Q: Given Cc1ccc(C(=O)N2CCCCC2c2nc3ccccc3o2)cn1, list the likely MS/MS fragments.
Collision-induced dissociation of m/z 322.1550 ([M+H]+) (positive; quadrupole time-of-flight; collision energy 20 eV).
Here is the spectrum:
92.0502 3 C6H6N+
120.0449 100 C7H6NO+
189.1026 12 C11H13N2O+
203.1182 25 C12H15N2O+
239.0819 4
322.1556 70 C19H20N3O2+
